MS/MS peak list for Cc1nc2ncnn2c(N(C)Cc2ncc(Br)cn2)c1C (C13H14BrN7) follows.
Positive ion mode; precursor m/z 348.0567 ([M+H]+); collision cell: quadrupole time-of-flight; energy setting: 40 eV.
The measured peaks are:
**>30%** 148.075 [C7H8N4+], 149.083 [C7H9N4+], 150.090, 176.094 [C8H10N5+], 177.102 [C8H11N5+], 348.057 [C13H15BrN7+]
**5-30%** 95.036, 108.057, 109.062, 123.081 [C6H9N3+], 135.067 [C6H7N4+], 162.078 [C7H8N5+]
CCS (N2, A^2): 169.6
